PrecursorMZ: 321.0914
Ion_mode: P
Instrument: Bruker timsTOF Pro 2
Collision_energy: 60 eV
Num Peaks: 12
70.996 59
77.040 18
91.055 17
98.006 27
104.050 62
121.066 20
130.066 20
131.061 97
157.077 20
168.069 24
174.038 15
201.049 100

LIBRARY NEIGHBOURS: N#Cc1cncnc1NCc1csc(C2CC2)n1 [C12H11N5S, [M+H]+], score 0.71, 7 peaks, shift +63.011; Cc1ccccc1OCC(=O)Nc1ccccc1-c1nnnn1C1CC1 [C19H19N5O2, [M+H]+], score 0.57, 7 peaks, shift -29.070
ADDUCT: [M+H]+
CANDIDATE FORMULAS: C15H13F5O2 (+1.7 ppm), C15H16N2O4S (+3.3 ppm), C9H19Cl2FN4O3 (+7.2 ppm); 79 CHNOPSFCl formulas within 10 ppm
FORMULA: C15H16N2O4S
FRAGMENTS: 201.049 C11H9N2S+, 104.050 C7H6N+, 98.006 C4H4NS+
SMILES: COC(=O)Cc1csc(NC(=O)C(OC)c2ccccc2)n1
